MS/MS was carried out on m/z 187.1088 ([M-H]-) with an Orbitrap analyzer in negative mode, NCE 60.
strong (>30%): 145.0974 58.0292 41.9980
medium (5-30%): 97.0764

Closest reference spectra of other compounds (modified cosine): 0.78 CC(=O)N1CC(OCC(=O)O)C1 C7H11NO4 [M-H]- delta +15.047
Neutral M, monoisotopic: 188.1161
Identify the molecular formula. C8H16N2O3
Anything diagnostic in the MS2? 41.9980 = cyanate
Chemical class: Organic acids and derivatives / Carboxylic acids and derivatives
2D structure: C(N)CCCC(NC(C)=O)C(=O)O
